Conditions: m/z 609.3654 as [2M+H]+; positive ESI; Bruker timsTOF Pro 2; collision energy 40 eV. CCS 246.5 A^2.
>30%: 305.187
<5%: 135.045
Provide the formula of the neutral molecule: C17H24N2O3. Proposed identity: {3-[(4aS,8aR)-6-ethyl-octahydro-2H-pyrido[4,3-b][1,4]oxazine-4-carbonyl]phenyl}methanol. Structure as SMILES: C(O)c1cccc(C(=O)N2CCOC3CCN(CC)CC32)c1.
